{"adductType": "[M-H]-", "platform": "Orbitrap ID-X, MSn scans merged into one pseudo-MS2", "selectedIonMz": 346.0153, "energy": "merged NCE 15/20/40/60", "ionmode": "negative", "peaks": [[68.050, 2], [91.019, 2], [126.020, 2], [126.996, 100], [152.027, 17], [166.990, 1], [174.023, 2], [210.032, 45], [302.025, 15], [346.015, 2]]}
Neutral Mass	347.0230
Candidate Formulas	C8H10F4N5O2PS (-0.9 ppm), C13H14ClNO6S (-1.3 ppm), C9H12F2NO9P (+2.3 ppm), C14H9F4NO3S (-3.9 ppm); 58 CHNOPSFCl formulas within 5 ppm
Formula	C13H14ClNO6S
Precursor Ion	C13H13ClNO6S-
Smiles	O=C(O)C1CS(=O)(=O)CCN1C(=O)COc1ccccc1Cl
